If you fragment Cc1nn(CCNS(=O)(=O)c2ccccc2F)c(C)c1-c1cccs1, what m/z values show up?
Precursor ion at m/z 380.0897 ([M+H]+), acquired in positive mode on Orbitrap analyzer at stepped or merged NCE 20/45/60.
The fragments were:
+++, 30-100%: 123.0353 158.9910 [C6H4FO2S+] 179.0638 [C9H11N2S+] 380.0895 [C17H19FN3O2S2+] | ++, 5-30%: 113.0396 191.0638 [C10H11N2S+] 202.0331 [C8H9FNO2S+] | +, 0-5%: 178.0561 [C9H10N2S+]
